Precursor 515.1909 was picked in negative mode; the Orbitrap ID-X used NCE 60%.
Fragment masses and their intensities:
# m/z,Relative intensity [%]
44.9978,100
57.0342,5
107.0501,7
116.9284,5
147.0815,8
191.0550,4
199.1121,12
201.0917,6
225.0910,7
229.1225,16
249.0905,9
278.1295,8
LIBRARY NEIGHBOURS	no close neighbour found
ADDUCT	[M+HCOO]-
FORMULA	C26H30O8
PRECURSOR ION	C27H31O10-
FRAGMENTS	229.1225 C15H17O2-, 199.1121 C14H15O-, 44.9978 CHO2-
NP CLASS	Terpenoids / Triterpenoids
NAME	Limonin
SMILES	CC1(C)OC2CC(=O)OCC23C1CC(=O)C1(C)C3CCC2(C)C(c3ccoc3)OC(=O)C3OC321
MAIN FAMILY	Rutaceae
